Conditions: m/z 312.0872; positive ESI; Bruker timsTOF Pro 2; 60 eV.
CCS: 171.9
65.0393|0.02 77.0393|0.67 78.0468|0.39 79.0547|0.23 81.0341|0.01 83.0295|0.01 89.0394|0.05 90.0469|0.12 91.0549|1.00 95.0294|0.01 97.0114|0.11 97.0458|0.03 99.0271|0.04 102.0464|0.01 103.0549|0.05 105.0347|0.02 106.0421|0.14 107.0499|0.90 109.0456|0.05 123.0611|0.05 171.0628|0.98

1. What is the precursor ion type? [M+H]+
2. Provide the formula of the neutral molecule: C15H15F2NO2S
3. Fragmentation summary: 90.0469 C7H6+, 79.0547 C6H7+, 78.0468 C6H6+
4. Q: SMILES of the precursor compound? C(Oc1cccc(CNC(=O)Cc2cccs2)c1)C(F)F
